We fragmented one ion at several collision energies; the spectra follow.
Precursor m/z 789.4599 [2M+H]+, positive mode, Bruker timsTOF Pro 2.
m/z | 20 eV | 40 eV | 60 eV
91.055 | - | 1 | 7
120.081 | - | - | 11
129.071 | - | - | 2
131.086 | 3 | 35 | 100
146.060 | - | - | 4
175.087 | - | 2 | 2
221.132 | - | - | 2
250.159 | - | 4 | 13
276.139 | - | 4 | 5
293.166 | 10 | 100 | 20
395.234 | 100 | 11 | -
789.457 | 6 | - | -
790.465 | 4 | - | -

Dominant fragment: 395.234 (C24H31N2O3+) at low energy, 131.086 (C10H11+) at high energy.
Major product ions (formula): 395.234 C24H31N2O3+, 293.166 C19H21N2O+, 131.086 C10H11+, 120.081 C8H10N+. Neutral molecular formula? C24H30N2O3. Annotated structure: O=C(NCc1ccc(COC2CCOCC2)cc1)NCc1ccc(C2CC2)cc1.
